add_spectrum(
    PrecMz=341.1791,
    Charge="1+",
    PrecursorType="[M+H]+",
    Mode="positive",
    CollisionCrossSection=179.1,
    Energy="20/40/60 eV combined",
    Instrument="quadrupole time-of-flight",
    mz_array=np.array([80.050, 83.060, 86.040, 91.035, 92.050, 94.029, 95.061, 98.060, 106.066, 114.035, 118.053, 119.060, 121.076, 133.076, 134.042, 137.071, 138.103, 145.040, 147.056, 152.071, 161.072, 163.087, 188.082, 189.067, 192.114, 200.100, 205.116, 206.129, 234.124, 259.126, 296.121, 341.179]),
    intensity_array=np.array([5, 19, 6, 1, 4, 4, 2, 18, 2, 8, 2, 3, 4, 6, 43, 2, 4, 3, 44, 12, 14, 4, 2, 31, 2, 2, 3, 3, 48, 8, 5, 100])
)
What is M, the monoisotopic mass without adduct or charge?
340.1711
Molecular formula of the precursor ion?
C16H23F2N4O2+
Annotate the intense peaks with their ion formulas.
234.124 C12H16N3O2+; 147.056 C8H7N2O+; 134.042 C5H6F2NO+
State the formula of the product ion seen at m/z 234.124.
C12H16N3O2+
Which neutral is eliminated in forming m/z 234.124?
C4H7F2N
So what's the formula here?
C16H22F2N4O2
Index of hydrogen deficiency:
7
Groups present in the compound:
amide, lactam, pyrrolidine, pyrazole
Identify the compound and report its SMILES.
CCN1C(=O)CCC(C(=O)N2CCC(F)(F)C2)C1c1ccnn1C
